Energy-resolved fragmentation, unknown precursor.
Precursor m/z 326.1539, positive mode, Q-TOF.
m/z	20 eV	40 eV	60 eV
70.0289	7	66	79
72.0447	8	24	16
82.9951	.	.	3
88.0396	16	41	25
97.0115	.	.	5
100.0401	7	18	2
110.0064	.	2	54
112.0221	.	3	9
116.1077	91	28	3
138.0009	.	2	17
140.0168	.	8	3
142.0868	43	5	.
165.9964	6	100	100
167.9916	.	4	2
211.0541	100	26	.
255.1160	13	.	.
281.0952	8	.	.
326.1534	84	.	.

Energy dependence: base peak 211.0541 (C9H11N2O2S+) at low CE -> 165.9964 (C7H4NO2S+) at high CE.
Ionized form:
[M+H]+
Annotate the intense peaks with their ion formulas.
255.1160 C12H19N2O2S+, 211.0541 C9H11N2O2S+, 165.9964 C7H4NO2S+, 142.0868 C7H12NO2+, 138.0009 C6H4NOS+, 116.1077 C6H14NO+, 110.0064 C5H4NS+, 100.0401 C4H6NO2+
Which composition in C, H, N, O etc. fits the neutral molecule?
C15H23N3O3S
What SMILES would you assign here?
CCNC(=O)c1cc(NC(=O)N2CCOCC2CC)c(C)s1
